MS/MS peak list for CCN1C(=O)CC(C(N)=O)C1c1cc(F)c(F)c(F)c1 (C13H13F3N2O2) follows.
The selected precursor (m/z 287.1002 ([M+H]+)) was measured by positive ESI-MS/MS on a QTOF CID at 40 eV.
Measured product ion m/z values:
dominant (30-100%): 188.069, 160.037, 171.042 | intermediate (5-30%): 151.036, 145.026, 169.027 | minor (0-5%): 133.026, 197.021
Ion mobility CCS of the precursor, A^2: 162.4
